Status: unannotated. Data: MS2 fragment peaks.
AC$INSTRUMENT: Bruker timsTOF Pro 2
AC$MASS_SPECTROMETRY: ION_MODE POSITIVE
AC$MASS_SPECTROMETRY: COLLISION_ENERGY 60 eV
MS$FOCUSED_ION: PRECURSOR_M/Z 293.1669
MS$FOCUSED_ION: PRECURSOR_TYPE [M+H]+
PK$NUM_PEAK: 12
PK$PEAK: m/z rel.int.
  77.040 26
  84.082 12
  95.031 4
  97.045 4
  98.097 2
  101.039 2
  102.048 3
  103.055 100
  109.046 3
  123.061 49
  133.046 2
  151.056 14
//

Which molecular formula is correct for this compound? C16H21FN2O2. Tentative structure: CN(C(=O)C1COc2cc(F)ccc2C1)C1(CN)CCC1.
